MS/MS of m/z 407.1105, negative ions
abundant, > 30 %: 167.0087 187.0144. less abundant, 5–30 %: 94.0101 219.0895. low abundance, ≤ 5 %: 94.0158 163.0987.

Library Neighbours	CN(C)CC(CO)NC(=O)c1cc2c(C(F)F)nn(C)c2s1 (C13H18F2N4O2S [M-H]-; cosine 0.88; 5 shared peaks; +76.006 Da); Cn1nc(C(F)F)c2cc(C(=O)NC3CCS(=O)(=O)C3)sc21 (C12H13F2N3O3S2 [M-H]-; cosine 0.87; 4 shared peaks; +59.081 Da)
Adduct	[M-H]-
Candidate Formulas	C13H23F3N2O7S (-0.1 ppm), C17H18F2N6O2S (-0.6 ppm), C10H18F5N8O2P (-8.0 ppm); 206 CHNOPSFCl formulas within 10 ppm
Formula	C17H18F2N6O2S
Groups	amide, lactam, thiophene, pyrazole
Smiles	Cc1cc(N2CCC(NC(=O)c3cc4c(C(F)F)nn(C)c4s3)C2=O)n(C)n1
Instrument	Bruker timsTOF Pro 2
Collision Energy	40 eV
Ccs	210.3
